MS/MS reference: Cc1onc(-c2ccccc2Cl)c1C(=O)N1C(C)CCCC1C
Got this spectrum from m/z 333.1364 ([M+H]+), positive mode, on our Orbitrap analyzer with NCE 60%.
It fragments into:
major (> 30 %): 178.005 | moderate (5–30 %): 43.018,55.054,150.010
